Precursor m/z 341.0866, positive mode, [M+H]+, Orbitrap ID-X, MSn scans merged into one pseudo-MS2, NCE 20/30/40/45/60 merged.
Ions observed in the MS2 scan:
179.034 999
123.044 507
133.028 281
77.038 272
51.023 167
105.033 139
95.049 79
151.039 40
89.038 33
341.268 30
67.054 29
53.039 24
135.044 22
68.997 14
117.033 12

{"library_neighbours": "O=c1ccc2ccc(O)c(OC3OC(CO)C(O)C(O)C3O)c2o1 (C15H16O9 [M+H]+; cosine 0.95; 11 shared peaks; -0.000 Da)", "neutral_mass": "340.0794", "formula": "C15H16O9", "fragments": "179.034 C9H7O4+, 151.039 C8H7O3+, 133.028 C8H5O2+, 77.038 C6H5+, 51.023 C4H3+", "np_class": "Shikimates and Phenylpropanoids > Coumarins", "groups": "phenol, alcohol, glycoside, benzene ring", "smiles": "O=c1ccc2cc(O)c(OC3OC(CO)C(O)C(O)C3O)cc2o1", "name": "Cichoriin", "main_family": "Asteraceae"}
